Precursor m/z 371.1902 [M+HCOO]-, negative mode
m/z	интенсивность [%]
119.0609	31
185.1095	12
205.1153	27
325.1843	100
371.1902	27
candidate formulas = C16H24F2N4O (+0.5 ppm), C16H27FN4S (-6.3 ppm), C18H27FO4 (+8.2 ppm); 28 CHNOPSFCl formulas within 10 ppm
formula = C16H24F2N4O
neutral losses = CH2O2 (formic acid from the adduct) to 325.1843
smiles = O=C(NCCC1CCC(F)(F)CC1)NC1CCc2cn[nH]c2C1
instrument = Bruker timsTOF Pro 2
collision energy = stepped 20/40/60 eV
ccs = 190.5
